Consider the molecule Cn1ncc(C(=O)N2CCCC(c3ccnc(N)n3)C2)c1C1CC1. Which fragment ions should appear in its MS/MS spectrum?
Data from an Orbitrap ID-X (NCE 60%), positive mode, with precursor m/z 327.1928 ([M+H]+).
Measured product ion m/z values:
66.0335 | 3 C4H4N+
80.0491 | 15 C5H6N+
93.0443 | 4 C5H5N2+
93.0569 | 5 C6H7N+
94.0647 | 19 C6H8N+
105.0443 | 5 C6H5N2+
106.0521 | 4 C6H6N2+
121.0756 | 100 C7H9N2+
149.0705 | 14 C8H9N2O+
